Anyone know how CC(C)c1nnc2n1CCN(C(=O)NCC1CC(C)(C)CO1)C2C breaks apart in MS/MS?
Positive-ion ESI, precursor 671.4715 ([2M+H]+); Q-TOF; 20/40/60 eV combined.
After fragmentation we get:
m/z 138.1035(2) (C7H12N3+)|181.1456(8) (C9H17N4+)|336.2398(100) (C17H30N5O2+)
Ion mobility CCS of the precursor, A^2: 265.8
